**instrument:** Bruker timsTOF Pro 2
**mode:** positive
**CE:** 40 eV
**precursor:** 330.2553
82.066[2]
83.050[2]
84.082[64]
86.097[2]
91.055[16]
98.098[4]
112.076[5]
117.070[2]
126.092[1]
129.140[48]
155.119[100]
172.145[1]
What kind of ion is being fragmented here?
[M+H]+
Deduce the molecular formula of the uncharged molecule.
C20H31N3O
Elucidated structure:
CN(C)CC1CCN(C(=O)NC2CCCC2Cc2ccccc2)C1
